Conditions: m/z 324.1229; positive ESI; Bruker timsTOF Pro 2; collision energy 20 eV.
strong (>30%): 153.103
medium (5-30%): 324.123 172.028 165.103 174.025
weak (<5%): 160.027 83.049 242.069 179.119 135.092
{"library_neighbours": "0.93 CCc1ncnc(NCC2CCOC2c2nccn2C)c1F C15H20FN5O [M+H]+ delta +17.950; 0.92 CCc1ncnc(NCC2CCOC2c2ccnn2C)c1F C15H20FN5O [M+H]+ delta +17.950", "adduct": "[M+H]+", "candidate_formulas": "C10H19FN5O4P (-0.8 ppm), C14H18ClN5O2 (+2.2 ppm), C12H14FN7O3 (+4.4 ppm); 52 CHNOPSFCl formulas within 10 ppm", "formula": "C14H18ClN5O2", "smiles": "COc1ncc(Cl)c(NCC2CCOC2c2ccnn2C)n1"}
